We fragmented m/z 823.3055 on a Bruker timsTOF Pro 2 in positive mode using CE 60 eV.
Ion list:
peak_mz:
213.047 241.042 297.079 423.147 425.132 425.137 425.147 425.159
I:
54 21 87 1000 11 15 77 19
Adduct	[2M+Na]+
Formula	C20H24N4O3S
